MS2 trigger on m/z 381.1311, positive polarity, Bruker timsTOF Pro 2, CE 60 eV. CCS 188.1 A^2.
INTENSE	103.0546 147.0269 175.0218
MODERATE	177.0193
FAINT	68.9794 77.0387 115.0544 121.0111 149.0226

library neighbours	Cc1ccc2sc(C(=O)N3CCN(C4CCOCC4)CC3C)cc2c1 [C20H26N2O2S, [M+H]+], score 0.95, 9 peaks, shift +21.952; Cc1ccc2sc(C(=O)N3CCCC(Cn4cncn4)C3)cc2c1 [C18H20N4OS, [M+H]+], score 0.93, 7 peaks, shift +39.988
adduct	[M+H]+
neutral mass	380.1228
candidate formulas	C18H24N2O3S2 (+2.6 ppm), C13H24F3O7P (+7.0 ppm), C15H17F5N4O2 (-8.8 ppm); 138 CHNOPSFCl formulas within 10 ppm
formula	C18H24N2O3S2
precursor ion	C18H25N2O3S2+
fragments	175.0218 C10H7OS+, 147.0269 C9H7S+
groups	amide, sulfonamide, benzene ring, piperidine, thiophene
smiles	Cc1ccc2sc(C(=O)N3CCCCC3CCNS(C)(=O)=O)cc2c1
name	N-{2-[1-(5-methyl-1-benzothiophene-2-carbonyl)piperidin-2-yl]ethyl}methanesulfonamide
